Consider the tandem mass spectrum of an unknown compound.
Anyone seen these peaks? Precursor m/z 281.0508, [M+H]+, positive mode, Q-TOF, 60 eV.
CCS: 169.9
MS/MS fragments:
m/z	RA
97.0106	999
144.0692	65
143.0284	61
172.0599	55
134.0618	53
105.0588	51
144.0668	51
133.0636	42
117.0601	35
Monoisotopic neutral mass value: 280.0437. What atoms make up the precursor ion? C13H14ClN2OS+. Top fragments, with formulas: 144.0668 C9H8N2+; 105.0588 C7H7N+; 97.0106 C5H5S+. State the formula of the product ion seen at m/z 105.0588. C7H7N+. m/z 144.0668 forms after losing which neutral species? C4H6ClOS. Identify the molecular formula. C13H13ClN2OS. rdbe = 8. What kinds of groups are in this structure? amide; secondary amine; benzene ring; thiophene; aryl chloride. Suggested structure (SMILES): O=C(CNCc1cccs1)Nc1cccc(Cl)c1.
